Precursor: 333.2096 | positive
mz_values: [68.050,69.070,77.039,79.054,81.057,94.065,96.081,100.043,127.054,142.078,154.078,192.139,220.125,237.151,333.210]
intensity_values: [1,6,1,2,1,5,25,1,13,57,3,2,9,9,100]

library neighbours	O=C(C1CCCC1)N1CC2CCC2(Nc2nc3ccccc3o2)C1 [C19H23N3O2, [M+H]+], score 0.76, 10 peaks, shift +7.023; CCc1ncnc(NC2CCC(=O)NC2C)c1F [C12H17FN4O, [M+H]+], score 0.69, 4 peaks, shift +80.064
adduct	[M+H]+
candidate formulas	C20H29ClN2 (+1.2 ppm), C10H24N10O3 (-2.9 ppm), C18H25FN4O (+3.3 ppm), C12H27F3N4O3 (-3.6 ppm); 21 CHNOPSFCl formulas within 10 ppm
formula	C18H25FN4O
fragments	237.151 C12H18FN4+, 220.125 C12H15FN3+, 142.078 C6H9FN3+, 96.081 C6H10N+, 94.065 C6H8N+, 69.070 C5H9+
smiles	CCc1ncnc(NC23CCC2CN(C(=O)C2CCCC2)C3)c1F
instrument	Bruker timsTOF Pro 2
collision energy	20/40/60 eV combined
ccs	185.1
